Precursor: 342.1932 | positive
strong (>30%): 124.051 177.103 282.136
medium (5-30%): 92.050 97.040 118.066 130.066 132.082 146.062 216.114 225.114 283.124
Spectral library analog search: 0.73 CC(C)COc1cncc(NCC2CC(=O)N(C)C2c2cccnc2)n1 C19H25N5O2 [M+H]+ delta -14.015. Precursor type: [M+H]+. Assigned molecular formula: C18H23N5O2. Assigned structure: CC(C)Oc1nccnc1NCC1CC(=O)N(C)C1c1cccnc1. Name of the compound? (4S,5R)-1-methyl-4-({[3-(propan-2-yloxy)pyrazin-2-yl]amino}methyl)-5-(pyridin-3-yl)pyrrolidin-2-one. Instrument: Bruker timsTOF Pro 2. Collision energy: 40 eV. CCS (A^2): 186.1.
